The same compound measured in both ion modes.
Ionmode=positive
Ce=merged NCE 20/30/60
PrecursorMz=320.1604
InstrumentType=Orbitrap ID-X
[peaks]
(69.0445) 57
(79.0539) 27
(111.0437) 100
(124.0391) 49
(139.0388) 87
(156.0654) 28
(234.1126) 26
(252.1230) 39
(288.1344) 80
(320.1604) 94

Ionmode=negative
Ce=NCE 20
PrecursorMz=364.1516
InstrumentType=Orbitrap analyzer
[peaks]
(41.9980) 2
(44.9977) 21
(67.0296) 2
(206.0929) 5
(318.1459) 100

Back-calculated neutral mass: 319.1531 from 320.1604 as [M+H]+; 319.1534 from 364.1516 as [M+HCOO]-.
{"formula": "C16H21N3O4", "fragments": "from the [M+H]+ precursor, 288.1344 C15H18N3O3+, 139.0388 C7H7O3+, 124.0391 C6H6NO2+, 111.0437 C6H7O2+, 69.0445 C3H5N2+", "smiles": "COCc1ccc(C(=O)NC2CC(Cn3ccnc3)CC2O)o1"}
